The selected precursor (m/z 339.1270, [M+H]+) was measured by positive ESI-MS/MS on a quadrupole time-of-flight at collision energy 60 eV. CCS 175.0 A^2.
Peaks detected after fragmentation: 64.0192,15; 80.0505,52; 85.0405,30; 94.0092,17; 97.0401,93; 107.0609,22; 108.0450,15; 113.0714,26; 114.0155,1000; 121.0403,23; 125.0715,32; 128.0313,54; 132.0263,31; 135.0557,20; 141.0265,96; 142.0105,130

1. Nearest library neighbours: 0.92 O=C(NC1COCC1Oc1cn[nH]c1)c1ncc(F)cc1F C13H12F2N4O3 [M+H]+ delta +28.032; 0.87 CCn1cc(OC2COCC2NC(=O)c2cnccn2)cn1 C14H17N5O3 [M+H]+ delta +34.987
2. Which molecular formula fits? C15H16F2N4O3
3. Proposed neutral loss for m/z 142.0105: C9H15N3O2
4. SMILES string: CCn1cc(OC2COCC2NC(=O)c2ncc(F)cc2F)cn1
